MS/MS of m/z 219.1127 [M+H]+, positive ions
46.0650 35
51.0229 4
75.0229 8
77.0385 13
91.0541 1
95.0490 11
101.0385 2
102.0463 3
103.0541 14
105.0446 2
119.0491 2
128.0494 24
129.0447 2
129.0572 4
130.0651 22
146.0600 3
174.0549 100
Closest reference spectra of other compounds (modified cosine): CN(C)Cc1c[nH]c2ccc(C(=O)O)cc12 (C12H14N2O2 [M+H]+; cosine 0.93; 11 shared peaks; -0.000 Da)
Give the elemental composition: C12H14N2O2
Can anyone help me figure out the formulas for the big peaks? 174.0549 C10H8NO2+; 130.0651 C9H8N+; 128.0494 C9H6N+; 77.0385 C6H5+; 46.0650 C2H8N+
Which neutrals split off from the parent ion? C2H7N (dimethylamine or ethylamine) to 174.0549
What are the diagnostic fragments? 130.0651 = indolylmethyl (quinolinium); 77.0385 = phenyl
Can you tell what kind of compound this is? Organoheterocyclic compounds / Indoles and derivatives
Notes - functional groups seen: carboxylic acid, tertiary amine, benzene ring, indole
Give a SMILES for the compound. CN(C)Cc1c[nH]c2cc(C(=O)O)ccc12
MS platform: Orbitrap ID-X, MSn scans merged into one pseudo-MS2
Which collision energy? stepped or merged NCE 15/20/40/60
